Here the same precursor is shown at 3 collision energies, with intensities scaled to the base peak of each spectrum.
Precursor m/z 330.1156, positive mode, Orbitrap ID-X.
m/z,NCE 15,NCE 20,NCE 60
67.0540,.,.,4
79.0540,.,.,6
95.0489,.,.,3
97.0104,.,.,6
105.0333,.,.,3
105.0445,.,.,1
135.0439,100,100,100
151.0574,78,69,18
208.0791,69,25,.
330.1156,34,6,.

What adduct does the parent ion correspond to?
[M+H]+
Peak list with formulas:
208.0791 C11H14NOS+, 151.0574 C9H11S+, 135.0439 C8H7O2+
Provide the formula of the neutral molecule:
C18H19NO3S
Suggested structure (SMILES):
O=C(NCc1ccc2c(c1)OCO2)C1(c2cccs2)CCCC1
